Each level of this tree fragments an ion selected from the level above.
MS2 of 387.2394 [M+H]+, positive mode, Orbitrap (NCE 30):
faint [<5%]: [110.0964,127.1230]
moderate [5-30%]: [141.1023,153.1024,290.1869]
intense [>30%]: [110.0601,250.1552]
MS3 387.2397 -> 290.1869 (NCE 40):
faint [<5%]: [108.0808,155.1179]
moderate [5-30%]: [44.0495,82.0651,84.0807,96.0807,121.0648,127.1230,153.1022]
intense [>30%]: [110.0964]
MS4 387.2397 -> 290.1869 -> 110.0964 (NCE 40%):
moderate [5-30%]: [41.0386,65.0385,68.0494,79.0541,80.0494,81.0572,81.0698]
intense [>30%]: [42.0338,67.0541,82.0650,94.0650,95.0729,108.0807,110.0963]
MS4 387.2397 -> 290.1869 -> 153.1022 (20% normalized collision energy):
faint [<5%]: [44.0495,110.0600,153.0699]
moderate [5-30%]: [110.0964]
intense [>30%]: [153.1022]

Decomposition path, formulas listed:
C21H31N4O3+ -(C5H7NO)-> C16H24N3O2+ -(C9H12N2O2)-> C7H12N+
C21H31N4O3+ -(C5H7NO)-> C16H24N3O2+ -(C8H11NO)-> C8H13N2O+
Formula: C21H30N4O3
Smiles: Cc1nc(CN2CCC(CNC(=O)NCc3cccc(CO)c3)CC2)oc1C
